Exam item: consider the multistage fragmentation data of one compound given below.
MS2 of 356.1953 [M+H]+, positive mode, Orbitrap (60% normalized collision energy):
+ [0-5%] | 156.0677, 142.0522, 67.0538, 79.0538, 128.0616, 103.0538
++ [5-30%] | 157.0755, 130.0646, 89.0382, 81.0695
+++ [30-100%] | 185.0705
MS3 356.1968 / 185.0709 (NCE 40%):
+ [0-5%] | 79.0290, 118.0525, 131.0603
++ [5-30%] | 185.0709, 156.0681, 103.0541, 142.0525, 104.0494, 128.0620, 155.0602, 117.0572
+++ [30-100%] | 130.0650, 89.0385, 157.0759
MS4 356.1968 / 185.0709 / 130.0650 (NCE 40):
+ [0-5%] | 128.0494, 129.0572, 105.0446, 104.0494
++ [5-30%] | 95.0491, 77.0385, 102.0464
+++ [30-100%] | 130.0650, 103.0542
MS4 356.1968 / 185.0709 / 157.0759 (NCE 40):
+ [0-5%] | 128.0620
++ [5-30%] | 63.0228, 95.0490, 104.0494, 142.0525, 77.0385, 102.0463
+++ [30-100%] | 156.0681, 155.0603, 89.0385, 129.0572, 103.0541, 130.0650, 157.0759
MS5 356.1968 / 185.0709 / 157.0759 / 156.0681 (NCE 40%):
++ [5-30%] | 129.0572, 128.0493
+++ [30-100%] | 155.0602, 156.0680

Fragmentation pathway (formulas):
C20H26N3O3+, minus C9H17NO2 gives C11H9N2O+, minus C2HNO gives C9H8N+
C20H26N3O3+, minus C9H17NO2 gives C11H9N2O+, minus CO gives C10H9N2+, minus H gives C10H8N2+
What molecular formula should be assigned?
C20H25N3O3
What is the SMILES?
Cc1cc(C(=O)N2CCOC3(CCOCC3)CC2)ccc1-n1cccn1
